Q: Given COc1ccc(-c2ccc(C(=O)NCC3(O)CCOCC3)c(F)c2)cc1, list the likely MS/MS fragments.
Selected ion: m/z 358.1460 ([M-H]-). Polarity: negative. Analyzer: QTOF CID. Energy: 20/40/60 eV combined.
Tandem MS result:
strong (>30%): 358.145 [C20H21FNO4-] 338.139 [C20H20NO4-] 181.066 [C13H9O-] 201.072 [C13H10FO-]
medium (5-30%): 156.066 [C7H10NO3-] 166.042 [C12H6O-] 131.049 165.034 [C12H5O-] 186.048 [C12H7FO-] 116.026
weak (<5%): 308.129 [C19H18NO3-] 199.076 194.061 [C13H8NO-]
Collision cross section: 196.3
